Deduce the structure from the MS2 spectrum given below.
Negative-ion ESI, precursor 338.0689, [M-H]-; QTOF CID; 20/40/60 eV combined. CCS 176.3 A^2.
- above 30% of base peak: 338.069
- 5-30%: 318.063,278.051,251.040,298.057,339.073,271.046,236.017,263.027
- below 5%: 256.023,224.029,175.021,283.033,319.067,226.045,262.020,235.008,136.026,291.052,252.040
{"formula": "C14H12F3N5S", "smiles": "CCc1cc2c(NCc3ncc(C(F)(F)F)cn3)ncnc2s1"}
